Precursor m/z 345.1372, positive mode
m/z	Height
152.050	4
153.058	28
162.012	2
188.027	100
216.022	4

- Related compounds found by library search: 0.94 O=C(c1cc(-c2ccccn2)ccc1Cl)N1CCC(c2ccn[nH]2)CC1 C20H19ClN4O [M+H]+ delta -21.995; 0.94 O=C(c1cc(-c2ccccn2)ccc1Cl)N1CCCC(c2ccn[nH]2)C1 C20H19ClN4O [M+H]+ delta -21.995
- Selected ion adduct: [M+H]+
- Formulas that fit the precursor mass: C11H23Cl2FN6O (+1.4 ppm), C19H21ClN2O2 (+2.2 ppm), C14H21FN4O3S (-5.6 ppm), C14H18F6N2O (-7.0 ppm); 72 CHNOPSFCl formulas within 10 ppm
- Molecular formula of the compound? C19H21ClN2O2
- Report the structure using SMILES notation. O=C(c1cc(-c2ccccn2)ccc1Cl)N1CCCCC1CCO
- MS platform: Bruker timsTOF Pro 2
- Energy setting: 60 eV
- Collision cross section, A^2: 177.9
